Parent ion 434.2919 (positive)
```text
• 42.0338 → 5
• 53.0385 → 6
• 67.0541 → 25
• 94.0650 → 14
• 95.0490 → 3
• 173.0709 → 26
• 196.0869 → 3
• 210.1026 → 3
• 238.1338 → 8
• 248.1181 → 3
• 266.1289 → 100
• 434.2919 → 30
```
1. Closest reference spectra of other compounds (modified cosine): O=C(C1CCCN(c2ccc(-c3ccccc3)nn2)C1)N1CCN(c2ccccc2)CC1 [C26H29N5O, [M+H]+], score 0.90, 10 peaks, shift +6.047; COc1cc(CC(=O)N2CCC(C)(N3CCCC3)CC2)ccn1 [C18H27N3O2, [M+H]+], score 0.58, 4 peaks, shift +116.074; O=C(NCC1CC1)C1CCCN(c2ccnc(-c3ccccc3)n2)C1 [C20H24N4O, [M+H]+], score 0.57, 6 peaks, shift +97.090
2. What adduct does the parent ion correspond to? [M+H]+
3. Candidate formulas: C23H44FNOS2 (-0.5 ppm), C26H35N5O (+1.1 ppm), C18H39N7O3S (+2.6 ppm), C22H43NO5S (-3.6 ppm); 19 CHNOPSFCl formulas within 5 ppm
4. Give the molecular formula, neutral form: C26H35N5O
5. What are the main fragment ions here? 266.1289 C16H16N3O+, 173.0709 C10H9N2O+, 67.0541 C5H7+
6. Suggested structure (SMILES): C1CCCC(N2CCN(C(=O)C3CCCN(c4ccc(-c5ccccc5)nn4)C3)CC2)C1
7. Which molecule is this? 3-[3-(4-CYCLOHEXYLPIPERAZINE-1-CARBONYL)PIPERIDIN-1-YL]-6-PHENYLPYRIDAZINE
8. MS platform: Orbitrap ID-X, MSn scans merged into one pseudo-MS2
9. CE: merged NCE 20/30/40/60
